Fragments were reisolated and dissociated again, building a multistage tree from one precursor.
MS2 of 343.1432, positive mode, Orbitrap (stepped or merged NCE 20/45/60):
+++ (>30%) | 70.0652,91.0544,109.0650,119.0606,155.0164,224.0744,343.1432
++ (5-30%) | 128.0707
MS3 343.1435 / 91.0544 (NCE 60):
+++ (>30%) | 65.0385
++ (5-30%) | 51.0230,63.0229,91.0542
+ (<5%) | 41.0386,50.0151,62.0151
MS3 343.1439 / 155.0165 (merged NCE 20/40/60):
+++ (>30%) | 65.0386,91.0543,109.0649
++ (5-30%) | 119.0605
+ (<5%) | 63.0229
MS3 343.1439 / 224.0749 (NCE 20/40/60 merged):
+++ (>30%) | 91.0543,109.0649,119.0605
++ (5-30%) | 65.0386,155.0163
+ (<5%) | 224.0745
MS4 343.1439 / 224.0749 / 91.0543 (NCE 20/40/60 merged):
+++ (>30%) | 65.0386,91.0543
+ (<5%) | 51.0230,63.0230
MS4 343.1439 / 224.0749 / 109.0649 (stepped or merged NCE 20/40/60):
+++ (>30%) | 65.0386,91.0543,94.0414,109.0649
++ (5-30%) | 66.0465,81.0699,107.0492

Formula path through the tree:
C14H23N4O4S+, minus C7H16N4O4S gives C7H7+
C14H23N4O4S+, minus C7H16N4O2 gives C7H7O2S+
C14H23N4O4S+, minus C3H9N3O2 gives C11H14NO2S+, minus C4H7NO2S gives C7H7+
Q: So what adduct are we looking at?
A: [M+H]+
Q: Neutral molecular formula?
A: C14H22N4O4S
Q: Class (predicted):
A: Organic acids and derivatives > Carboxylic acids and derivatives > Amino acids, peptides, and analogues
Q: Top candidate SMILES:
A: c1cc(C)ccc1S(=O)(=O)NC(CCCN=C(N)N)C(=O)OC
Q: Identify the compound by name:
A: Tame
